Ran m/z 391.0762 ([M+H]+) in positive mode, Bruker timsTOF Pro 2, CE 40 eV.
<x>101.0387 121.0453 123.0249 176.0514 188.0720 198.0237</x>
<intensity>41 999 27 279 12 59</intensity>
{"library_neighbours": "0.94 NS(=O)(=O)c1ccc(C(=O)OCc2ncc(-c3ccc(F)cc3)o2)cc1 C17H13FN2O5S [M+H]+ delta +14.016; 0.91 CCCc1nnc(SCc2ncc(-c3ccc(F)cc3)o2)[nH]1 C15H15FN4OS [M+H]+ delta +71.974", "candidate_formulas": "C11H15N6O8P (+0.1 ppm), C15H17Cl2F5N2 (+0.1 ppm), C18H15FN2O5S (+0.9 ppm), C14H20ClN4O3PS (+1.8 ppm), C9H15F5N2O9 (-2.2 ppm); 214 CHNOPSFCl formulas within 10 ppm", "formula": "C18H15FN2O5S", "precursor_ion": "C18H16FN2O5S+", "fragments": "176.0514 C10H7FNO+; 101.0387 C8H5+", "rdbe": "12", "smiles": "Cc1ccc(S(N)(=O)=O)cc1C(=O)OCc1ncc(-c2ccc(F)cc2)o1", "name": "[5-(4-fluorophenyl)-1,3-oxazol-2-yl]methyl 2-methyl-5-sulfamoylbenzoate"}
